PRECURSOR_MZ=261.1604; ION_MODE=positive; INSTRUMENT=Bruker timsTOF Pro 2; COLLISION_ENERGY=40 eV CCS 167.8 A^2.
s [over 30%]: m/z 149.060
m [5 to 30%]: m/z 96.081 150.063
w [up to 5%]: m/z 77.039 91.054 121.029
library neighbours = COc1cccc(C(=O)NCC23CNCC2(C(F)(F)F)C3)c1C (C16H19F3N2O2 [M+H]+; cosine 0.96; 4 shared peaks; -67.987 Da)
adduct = [M+H]+
candidate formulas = C8H20N8S (-0.2 ppm), C12H21FN2O3 (-1.9 ppm), C15H20N2O2 (+2.5 ppm), C14H25ClO2 (-4.6 ppm); 8 CHNOPSFCl formulas within 10 ppm
formula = C15H20N2O2
precursor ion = C15H21N2O2+
smiles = C(=O)(NC1CC2(C1)CC2N)c1cc2c(o1)CCCC2
name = N-{1-aminospiro[2.3]hexan-5-yl}-4,5,6,7-tetrahydro-1-benzofuran-2-carboxamide
